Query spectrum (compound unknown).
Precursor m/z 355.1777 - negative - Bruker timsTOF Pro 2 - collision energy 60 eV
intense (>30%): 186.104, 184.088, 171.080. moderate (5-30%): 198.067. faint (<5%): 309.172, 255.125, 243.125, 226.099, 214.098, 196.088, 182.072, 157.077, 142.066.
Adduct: [M-H]-
Neutral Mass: 356.1848
Precursor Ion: C19H23N4O3-
Fragments: 243.125 C13H15N4O-, 226.099 C13H12N3O-, 198.067 C11H8N3O-, 186.104 C11H12N3-, 184.088 C11H10N3-
Formula: C19H24N4O3
Rdbe: 10
Groups: amide; lactam; alcohol; benzene ring; pyrazole
Smiles: Cc1ccccc1-c1cc(NC(=O)CN2CCCCC(O)C2=O)n(C)n1
